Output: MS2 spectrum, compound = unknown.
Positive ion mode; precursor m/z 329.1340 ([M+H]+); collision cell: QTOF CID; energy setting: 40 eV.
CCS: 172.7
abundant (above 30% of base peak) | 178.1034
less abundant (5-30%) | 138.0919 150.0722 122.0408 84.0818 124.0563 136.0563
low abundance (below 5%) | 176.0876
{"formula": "C15H21FN2O3S", "smiles": "CS(=O)(=O)CCC(=O)NC1CCCN(c2ccccc2F)C1"}
